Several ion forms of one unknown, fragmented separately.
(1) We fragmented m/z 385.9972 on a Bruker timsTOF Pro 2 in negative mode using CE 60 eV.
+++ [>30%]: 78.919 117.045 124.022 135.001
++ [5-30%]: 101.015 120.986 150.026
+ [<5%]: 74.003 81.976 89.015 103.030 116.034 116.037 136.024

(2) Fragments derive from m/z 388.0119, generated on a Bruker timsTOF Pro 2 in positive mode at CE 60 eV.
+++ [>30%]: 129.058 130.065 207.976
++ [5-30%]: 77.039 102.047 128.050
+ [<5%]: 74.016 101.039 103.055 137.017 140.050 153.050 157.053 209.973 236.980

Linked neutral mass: 387.0045 from 385.9972 as [M-H]-, 387.0046 from 388.0119 as [M+H]+
1. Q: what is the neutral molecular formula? C17H14BrN3OS
2. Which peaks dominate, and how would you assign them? from the [M-H]- precursor, 150.026 C7H6N2S-; 135.001 C6H3N2S-; 124.022 C6H6NS-; 120.986 C5HN2S-; 78.919 Br-
3. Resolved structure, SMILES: c12ccc(Br)cc1[nH]cc2CC(=O)Nc1sc(CC)cc1C#N
